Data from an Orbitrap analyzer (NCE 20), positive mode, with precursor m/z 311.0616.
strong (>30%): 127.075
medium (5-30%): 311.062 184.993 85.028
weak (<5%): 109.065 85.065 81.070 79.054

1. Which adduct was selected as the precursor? [M+H]+
2. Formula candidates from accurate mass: C14H15ClN2O2S (+0.2 ppm), C9H16Cl2N6S (+2.9 ppm), C10H13F3N4S2 (+3.1 ppm); 41 CHNOPSFCl formulas within 5 ppm
3. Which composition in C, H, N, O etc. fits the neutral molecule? C14H15ClN2O2S
4. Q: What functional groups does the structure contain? amide; benzene ring; thiazole; aryl chloride
5. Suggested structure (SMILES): O=C(CCC1CCCO1)Nc1nc2ccc(Cl)cc2s1
